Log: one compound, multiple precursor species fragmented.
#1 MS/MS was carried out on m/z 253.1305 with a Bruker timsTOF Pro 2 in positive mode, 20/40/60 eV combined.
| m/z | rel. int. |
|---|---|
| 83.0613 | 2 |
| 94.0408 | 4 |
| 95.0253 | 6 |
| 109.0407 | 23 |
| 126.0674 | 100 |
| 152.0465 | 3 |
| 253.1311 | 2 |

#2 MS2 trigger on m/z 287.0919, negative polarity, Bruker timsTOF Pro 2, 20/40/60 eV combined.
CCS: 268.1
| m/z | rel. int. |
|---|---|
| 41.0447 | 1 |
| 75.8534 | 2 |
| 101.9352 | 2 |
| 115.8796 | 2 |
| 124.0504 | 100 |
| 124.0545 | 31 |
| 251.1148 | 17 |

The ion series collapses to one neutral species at 252.1232 from 253.1305 as [M+H]+; 252.1225 from 287.0919 as [M+Cl]-.
Which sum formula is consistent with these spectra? C11H16N4O3
Which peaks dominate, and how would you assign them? from the [M+H]+ precursor, 126.0674 C5H8N3O+, 109.0407 C5H5N2O+, 95.0253 C4H3N2O+, 94.0408 C4H4N3+
Structure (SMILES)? n1c(NC(=O)NC2(CO)CCC2)ccnc1OC
